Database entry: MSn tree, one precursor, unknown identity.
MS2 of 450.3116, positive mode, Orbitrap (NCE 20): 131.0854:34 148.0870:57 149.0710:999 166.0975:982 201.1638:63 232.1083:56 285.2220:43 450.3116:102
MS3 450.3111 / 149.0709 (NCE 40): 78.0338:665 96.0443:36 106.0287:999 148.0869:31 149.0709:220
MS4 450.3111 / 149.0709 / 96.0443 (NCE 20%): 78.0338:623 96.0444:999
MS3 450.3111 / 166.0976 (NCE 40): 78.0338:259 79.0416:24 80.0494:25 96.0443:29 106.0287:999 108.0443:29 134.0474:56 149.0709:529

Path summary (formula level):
C28H40N3O2+, minus C20H31NO gives C8H9N2O+, minus C3H3N gives C5H6NO+
C28H40N3O2+, minus C20H28O gives C8H12N3O+
{"adduct": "[M+H]+", "formula": "C28H39N3O2", "name": "Nicodicosapent", "smiles": "CCC=CCC=CCC=CCC=CCC=CCCCC(=O)NCCNC(=O)c1cccnc1"}
